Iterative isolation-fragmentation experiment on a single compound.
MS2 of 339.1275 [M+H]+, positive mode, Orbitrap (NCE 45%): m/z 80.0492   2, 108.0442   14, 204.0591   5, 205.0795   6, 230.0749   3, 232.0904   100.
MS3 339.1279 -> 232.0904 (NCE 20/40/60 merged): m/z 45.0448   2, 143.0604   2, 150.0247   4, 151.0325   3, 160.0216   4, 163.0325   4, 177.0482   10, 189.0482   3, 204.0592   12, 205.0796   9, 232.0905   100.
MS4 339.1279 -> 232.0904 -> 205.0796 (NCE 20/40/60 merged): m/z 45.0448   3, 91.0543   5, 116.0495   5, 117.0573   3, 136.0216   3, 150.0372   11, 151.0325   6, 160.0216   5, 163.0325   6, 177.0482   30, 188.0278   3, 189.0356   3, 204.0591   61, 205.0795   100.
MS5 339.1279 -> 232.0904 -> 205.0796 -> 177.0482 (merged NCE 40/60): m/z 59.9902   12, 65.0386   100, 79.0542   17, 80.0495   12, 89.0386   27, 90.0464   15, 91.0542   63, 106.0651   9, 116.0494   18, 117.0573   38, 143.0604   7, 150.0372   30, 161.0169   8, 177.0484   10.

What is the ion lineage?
C18H19N4OS+ -(C6H5NO)-> C12H14N3S+ -(CHN)-> C11H13N2S+ -(C2H4)-> C9H9N2S+
Neutral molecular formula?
C18H18N4OS
Translate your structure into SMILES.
c1cnc2c(c1)CN(c1ncnc3sc4c(c13)CCCC4)CCO2
